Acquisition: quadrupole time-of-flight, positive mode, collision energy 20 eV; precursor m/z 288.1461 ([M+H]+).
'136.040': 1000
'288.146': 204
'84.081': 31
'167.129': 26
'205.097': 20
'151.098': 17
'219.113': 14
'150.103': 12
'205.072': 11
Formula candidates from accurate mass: C14H17N5O2 (+2.1 ppm), C9H23FN3O4P (-7.7 ppm), C7H22FN7S2 (+9.1 ppm); 19 CHNOPSFCl formulas within 10 ppm. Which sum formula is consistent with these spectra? C14H17N5O2. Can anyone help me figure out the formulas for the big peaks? 136.040 C7H6NO2+; 84.081 C5H10N+. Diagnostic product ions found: 84.081 = tetrahydropyridinium (piperidine type). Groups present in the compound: amide, methoxy, pyridine, piperidine. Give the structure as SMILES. COc1ncccc1C(=O)N1CCCCC1c1nc[nH]n1.
